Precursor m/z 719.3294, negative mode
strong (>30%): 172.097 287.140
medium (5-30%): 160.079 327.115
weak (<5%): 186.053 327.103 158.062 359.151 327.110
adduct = [2M-H]-
formula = C19H24N2O5
fragments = 287.140 C16H19N2O3-, 172.097 C8H14NO3-, 158.062 C10H8NO-
rdbe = 9
smiles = CN1C(=O)CC(C(=O)N(CCC(=O)O)C2CCOCC2)c2ccccc21
instrument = Bruker timsTOF Pro 2
collision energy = 60 eV
ccs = 263.2
